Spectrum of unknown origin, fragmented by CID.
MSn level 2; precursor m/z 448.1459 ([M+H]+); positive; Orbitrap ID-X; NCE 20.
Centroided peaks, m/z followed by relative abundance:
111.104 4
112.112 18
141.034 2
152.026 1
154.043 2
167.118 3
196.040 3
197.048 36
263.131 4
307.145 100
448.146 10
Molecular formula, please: C22H26ClN3O3S. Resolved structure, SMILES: Cc1cc(Cl)ccc1N(CC(=O)NN=C1CCCCCC1)S(=O)(=O)c1ccccc1. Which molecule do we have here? N-(4-chloro-2-methylphenyl)-N-[2-(2-cycloheptylidenehydrazino)-2-oxoethyl]benzenesulfonamide.
